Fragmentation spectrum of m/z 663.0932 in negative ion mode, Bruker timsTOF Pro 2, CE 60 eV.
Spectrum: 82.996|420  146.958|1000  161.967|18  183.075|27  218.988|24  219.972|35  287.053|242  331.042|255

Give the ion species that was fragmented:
[2M-H]-
Molecular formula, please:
C12H16N2O5S2
Functional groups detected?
carboxylic acid; amide; sulfonamide; piperidine; thiophene
Give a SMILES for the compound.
C(NS(=O)(=O)c1cccs1)C(=O)N1CCCC(C(=O)O)C1
